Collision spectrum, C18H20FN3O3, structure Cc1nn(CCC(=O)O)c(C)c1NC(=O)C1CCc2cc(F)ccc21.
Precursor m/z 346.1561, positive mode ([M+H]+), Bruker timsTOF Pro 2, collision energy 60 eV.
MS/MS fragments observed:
135.061[100%] = C9H8F+
115.055[19%] = C9H7+
95.061[10%]
133.045[9%] = C9H6F+
109.045[8%] = C7H6F+
243.094[5%] = C14H12FN2O+
274.134[3%]
124.088[2%]
Ion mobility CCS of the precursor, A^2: 186.1
